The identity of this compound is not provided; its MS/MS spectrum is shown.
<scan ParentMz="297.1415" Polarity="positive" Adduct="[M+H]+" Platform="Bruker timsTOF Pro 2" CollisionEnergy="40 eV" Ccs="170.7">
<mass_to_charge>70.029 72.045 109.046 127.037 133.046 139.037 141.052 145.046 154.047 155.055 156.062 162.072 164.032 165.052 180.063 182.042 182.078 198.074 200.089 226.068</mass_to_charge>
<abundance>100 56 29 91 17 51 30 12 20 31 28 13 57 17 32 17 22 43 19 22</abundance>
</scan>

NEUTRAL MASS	296.1336
PRECURSOR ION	C15H19F2N2O2+
FRAGMENTS	164.032 C9H4F2N+, 127.037 C7H5F2+, 70.029 C3H4NO+
FORMULA	C15H18F2N2O2
RDBE	7
GROUPS	urea, benzene ring, morpholine, aryl fluoride
SMILES	CC1CC1NC(=O)N1CCOC(c2ccc(F)c(F)c2)C1
